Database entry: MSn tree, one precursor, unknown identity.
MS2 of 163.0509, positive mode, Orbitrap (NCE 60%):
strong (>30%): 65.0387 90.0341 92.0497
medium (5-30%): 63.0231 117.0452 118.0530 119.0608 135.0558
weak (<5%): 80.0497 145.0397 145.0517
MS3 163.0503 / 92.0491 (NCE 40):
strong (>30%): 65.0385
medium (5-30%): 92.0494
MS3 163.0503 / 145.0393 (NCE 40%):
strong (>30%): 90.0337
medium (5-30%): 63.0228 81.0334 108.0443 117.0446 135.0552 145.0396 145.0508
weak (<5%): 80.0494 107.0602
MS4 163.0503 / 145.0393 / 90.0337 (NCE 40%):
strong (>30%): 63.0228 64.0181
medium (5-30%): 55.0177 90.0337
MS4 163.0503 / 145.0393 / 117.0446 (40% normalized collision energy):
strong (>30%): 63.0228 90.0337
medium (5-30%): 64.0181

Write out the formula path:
C8H7N2O2+, minus H2O gives C8H5N2O+, minus C2HNO gives C6H4N+
C8H7N2O2+, minus H2O gives C8H5N2O+, minus CO gives C7H5N2+
What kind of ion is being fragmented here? [M+H]+
Formula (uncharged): C8H6N2O2
Annotated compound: 1H-Indazole-4-carboxylic Acid
Assigned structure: O=C(O)c1cccc2[nH]ncc12
